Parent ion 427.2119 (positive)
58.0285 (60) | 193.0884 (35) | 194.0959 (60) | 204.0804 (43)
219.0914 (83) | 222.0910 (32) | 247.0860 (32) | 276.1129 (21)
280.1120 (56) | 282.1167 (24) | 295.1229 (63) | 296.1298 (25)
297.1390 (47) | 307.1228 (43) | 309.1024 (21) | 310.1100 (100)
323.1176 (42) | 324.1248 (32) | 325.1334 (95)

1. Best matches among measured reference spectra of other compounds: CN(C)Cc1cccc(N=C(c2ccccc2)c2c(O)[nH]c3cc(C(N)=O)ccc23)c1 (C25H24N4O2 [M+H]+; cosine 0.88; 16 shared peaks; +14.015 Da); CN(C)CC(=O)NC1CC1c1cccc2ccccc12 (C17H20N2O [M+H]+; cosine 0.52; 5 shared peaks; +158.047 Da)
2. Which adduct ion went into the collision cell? [M+H]+
3. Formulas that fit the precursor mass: C11H24F6N10O (+1.8 ppm), C26H26N4O2 (-2.2 ppm), C15H32Cl2N8O2 (+4.9 ppm); 62 CHNOPSFCl formulas within 5 ppm
4. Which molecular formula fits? C26H26N4O2
5. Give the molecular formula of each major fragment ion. 325.1334 C22H17N2O+; 310.1100 C21H14N2O+; 219.0914 C15H11N2+
6. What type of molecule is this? Indoles and derivatives / Indolecarboxylic acids and derivatives
7. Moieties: amide, tertiary amine, benzene ring, indole
8. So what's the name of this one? MEK inhibitor
9. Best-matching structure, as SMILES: CNC(=O)c1ccc2c(C(=Nc3cccc(CN(C)C)c3)c3ccccc3)c(O)[nH]c2c1
10. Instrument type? Orbitrap ID-X
11. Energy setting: 60% (normalized)
